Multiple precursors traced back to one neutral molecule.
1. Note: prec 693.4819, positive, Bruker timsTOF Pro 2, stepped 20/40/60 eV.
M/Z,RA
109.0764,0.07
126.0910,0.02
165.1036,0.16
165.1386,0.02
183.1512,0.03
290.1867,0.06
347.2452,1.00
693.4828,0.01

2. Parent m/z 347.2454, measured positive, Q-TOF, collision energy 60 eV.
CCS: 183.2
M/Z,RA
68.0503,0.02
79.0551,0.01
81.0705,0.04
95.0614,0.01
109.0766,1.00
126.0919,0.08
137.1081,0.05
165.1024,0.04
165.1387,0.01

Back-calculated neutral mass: 346.2373 from 693.4819 as [2M+H]+; 346.2381 from 347.2454 as [M+H]+.
1. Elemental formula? C19H30N4O2
2. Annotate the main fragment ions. from the [2M+H]+ precursor, 347.2452 C19H31N4O2+; 290.1867 C16H24N3O2+; 165.1036 C9H13N2O+; 109.0764 C6H9N2+
3. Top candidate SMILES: Cc1n[nH]c(C)c1CC(C)C(=O)NC1CCCC(C(=O)NC2CC2)C1
